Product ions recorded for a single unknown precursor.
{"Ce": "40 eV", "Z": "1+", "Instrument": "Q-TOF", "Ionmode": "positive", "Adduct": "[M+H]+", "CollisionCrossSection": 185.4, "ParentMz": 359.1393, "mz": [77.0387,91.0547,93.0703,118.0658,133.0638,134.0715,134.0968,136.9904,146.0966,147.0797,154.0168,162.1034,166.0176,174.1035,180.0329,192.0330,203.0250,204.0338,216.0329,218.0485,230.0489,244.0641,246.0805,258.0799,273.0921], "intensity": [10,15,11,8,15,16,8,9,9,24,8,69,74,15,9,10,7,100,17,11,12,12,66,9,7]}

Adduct [M+H]+ -> M = 359.1393 - 1.0073 = 358.1320 Da
Taking C17H19ClN6O from the 90 candidates at 10 ppm (+3.2 ppm error, RDBE 11).
Annotated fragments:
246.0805 C13H13ClN3+, loss of C4H7N3O
216.0329 C11H7ClN3+, loss of C6H13N3O
204.0338 C10H7ClN3+, loss of C7H13N3O
166.0176 C7H5ClN3+, loss of C10H15N3O
162.1034 C9H12N3+, loss of C8H8ClN3O
Fragments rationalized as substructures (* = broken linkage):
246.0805 *C1CN(c2ncc(C#N)cc2Cl)CC1C1CC1
216.0329 *C(CN(*)c1ncc(C#N)cc1Cl)C1CC1
204.0338 *C1CN(c2ncc(C#N)cc2Cl)CC1*
Everything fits COCc1n[nH]c(C2CN(c3ncc(C#N)cc3Cl)CC2C2CC2)n1, a C17H19ClN6O molecule.
